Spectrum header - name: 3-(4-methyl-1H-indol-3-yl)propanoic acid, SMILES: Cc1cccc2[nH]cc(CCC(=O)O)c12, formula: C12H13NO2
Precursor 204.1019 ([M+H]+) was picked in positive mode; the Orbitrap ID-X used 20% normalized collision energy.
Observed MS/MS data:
Mid-size peaks (5 to 30%): [55.0176 [C3H3O+] 204.1014 [C12H14NO2+]]
Big peaks (over 30%): [144.0803 [C10H10N+] 186.0909 [C12H12NO+]]
